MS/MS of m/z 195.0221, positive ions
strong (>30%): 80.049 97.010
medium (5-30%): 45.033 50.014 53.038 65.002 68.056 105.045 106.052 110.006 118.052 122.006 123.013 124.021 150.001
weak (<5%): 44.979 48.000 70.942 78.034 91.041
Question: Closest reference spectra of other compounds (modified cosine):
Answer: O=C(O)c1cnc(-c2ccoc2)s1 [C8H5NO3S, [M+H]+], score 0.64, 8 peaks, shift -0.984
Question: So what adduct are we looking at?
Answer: [M+H]+
Question: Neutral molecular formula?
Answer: C8H6N2O2S
Question: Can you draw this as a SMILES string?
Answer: O=C(O)c1ccc(-c2cn[nH]c2)s1
Question: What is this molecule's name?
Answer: 5-(1H-Pyrazol-4-yl)thiophene-2-carboxylic Acid
Question: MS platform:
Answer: Orbitrap ID-X
Question: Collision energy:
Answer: NCE 60
